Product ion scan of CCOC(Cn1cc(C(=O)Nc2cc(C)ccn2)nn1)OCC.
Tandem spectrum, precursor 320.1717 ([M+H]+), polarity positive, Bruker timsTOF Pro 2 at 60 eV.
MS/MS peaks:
<pre>
65.0386:8.6
72.0442:7.0
72.0808:5.9
92.0495:100.0
94.0640:4.4
100.0756:7.4
109.0761:7.3
119.0607:18.7
121.0764:18.0
131.0612:3.1
132.0685:10.9
133.0762:23.1
135.0557:10.9
145.0764:7.0
148.0640:4.2
149.0714:6.3
160.0875:9.7
161.0712:6.4
172.0856:3.2
188.0814:3.1
</pre>
Ion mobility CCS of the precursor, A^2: 181.2
